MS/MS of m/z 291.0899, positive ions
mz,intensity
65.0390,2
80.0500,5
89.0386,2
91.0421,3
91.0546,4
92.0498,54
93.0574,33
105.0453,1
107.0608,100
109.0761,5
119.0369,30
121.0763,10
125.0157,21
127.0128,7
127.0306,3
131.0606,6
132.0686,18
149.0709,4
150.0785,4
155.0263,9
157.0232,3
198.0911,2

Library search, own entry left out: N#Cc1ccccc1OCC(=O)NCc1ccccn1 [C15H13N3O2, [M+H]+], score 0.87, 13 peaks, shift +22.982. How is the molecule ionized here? [M+H]+. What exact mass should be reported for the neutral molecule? 290.0822. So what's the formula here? C15H15ClN2O2. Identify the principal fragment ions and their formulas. 132.0686 C8H8N2+; 125.0157 C7H6Cl+; 107.0608 C6H7N2+; 93.0574 C6H7N+; 92.0498 C6H6N+. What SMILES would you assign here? Cc1cc(Cl)ccc1OCC(=O)NCc1ccccn1. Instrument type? Bruker timsTOF Pro 2. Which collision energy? 40 eV. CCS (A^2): 170.7.
